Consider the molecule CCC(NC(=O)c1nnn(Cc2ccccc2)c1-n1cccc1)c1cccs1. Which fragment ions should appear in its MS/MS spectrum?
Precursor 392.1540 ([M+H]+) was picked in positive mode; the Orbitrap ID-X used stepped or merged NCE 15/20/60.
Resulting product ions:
125.042 [100] C7H9S+, 97.010 [82] C5H5S+, 268.119 [76] C14H14N5O+, 91.054 [57] C7H7+, 251.093 [8] C14H11N4O+, 195.092 [7], 223.087 [5], 308.151 [5] C17H18N5O+, 212.118 [4], 149.058 [3], 168.081 [3]
